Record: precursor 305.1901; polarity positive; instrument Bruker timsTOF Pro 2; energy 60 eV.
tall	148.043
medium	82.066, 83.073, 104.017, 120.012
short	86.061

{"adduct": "[M+H]+", "formula": "C14H28N2O3S", "smiles": "CC(C)CN(CC(C)C)C(=O)CN1CCS(=O)(=O)CC1", "name": "2-(1,1-dioxo-1lambda6-thiomorpholin-4-yl)-N,N-bis(2-methylpropyl)acetamide"}
